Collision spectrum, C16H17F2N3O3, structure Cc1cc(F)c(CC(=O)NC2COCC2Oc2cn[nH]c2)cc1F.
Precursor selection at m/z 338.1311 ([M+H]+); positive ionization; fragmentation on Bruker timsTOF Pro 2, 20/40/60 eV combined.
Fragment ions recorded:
strong (>30%): 141.0522 170.0933 338.1311
medium (5-30%): 85.0401 101.0391 107.0608 126.0672 135.0562 153.0663 186.0734 238.1039 320.1210
weak (<5%): 97.0401 123.0558
CCS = 171.5
